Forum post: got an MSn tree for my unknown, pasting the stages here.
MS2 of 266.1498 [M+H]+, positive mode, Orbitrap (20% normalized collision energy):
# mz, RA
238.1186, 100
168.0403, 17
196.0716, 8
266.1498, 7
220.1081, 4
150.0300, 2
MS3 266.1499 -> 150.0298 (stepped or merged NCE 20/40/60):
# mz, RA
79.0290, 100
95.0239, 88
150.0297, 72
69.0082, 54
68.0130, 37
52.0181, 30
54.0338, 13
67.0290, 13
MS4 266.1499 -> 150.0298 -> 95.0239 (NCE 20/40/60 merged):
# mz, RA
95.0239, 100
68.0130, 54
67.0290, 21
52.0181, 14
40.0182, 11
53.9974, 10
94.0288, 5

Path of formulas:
C13H20N3O3+ -(C7H16O)-> C6H4N3O2+ -(C2HNO)-> C4H3N2O+
FORMULA: C13H19N3O3
SMILES: CCOC(=O)c1[nH]nc(NC(=O)C(C)C2CC2)c1C
